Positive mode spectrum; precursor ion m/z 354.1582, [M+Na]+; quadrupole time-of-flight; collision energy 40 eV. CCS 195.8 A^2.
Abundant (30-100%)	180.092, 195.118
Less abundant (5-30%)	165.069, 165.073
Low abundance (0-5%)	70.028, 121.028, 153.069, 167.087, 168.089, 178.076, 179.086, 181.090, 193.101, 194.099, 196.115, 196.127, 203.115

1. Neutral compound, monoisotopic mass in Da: 331.1685
2. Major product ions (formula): 196.115 C14H14N+, 195.118 C15H15+
3. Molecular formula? C21H21N3O
4. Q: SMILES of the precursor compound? Cc1cnc(C(=O)NC(c2ccccc2)c2ccc(C)c(C)c2)cn1
